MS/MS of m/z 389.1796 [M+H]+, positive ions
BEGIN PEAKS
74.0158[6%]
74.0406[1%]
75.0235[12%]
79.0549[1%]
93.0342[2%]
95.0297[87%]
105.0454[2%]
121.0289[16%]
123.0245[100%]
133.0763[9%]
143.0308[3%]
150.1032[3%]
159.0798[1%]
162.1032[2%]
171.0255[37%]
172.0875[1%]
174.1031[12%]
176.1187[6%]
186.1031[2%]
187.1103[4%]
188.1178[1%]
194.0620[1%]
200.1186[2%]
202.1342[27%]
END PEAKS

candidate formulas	C20H22F2N4O2 (+3.2 ppm), C10H26F2N10S2 (-7.3 ppm), C12H24N10O3S (-7.8 ppm), C14H27F3N4O3S (-8.4 ppm); 99 CHNOPSFCl formulas within 10 ppm
formula	C20H22F2N4O2
name	2-{4-[2-(difluoromethoxy)benzoyl]piperazin-1-yl}-5,6,7,8-tetrahydroquinazoline
smiles	O=C(c1ccccc1OC(F)F)N1CCN(c2ncc3c(n2)CCCC3)CC1
instrument	Bruker timsTOF Pro 2
collision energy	60 eV
